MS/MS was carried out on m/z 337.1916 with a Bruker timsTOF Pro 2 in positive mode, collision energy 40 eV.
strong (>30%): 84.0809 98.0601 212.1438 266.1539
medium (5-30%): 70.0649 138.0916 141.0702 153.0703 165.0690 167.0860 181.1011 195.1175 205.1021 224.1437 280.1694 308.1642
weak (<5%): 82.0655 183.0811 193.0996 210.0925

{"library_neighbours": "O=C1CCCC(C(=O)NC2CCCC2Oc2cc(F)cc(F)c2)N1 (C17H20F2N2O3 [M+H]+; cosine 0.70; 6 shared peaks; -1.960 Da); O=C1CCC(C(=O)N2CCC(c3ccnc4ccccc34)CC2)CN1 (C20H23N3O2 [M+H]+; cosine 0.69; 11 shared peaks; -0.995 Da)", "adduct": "[M+H]+", "formula": "C21H24N2O2", "fragments": "266.1539 C18H20NO+, 212.1438 C15H18N+, 84.0809 C5H10N+", "diagnostic_ions": "84.0809 = tetrahydropyridinium (piperidine type)", "rdbe": "11", "smiles": "O=C1CCC(C(=O)N2CCC(c3cccc4ccccc34)CC2)CN1"}
